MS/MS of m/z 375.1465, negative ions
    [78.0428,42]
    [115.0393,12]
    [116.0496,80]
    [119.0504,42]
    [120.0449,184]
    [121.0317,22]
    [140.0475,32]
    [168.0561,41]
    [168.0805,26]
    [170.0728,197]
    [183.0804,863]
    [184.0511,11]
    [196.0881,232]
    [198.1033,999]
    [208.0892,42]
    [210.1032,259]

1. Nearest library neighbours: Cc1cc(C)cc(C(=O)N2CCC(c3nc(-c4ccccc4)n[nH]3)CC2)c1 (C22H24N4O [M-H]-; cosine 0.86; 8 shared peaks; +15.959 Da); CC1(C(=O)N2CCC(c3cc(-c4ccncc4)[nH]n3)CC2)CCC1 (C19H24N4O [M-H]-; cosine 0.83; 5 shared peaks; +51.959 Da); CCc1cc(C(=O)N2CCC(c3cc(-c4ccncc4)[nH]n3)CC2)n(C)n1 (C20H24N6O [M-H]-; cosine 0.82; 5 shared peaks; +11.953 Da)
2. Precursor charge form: [M-H]-
3. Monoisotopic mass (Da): 376.1535
4. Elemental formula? C21H20N4O3
5. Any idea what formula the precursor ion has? C21H19N4O3-
6. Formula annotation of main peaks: 210.1032 C13H12N3-; 198.1033 C12H12N3-; 196.0881 C12H10N3-; 170.0728 C10H8N3-; 120.0449 C7H6NO-
7. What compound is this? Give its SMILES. O=C(O)c1ccc(C(=O)N2CCC(c3nc(-c4ccccc4)n[nH]3)CC2)cc1
8. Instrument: Bruker timsTOF Pro 2
9. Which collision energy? 60 eV
10. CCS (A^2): 214.2
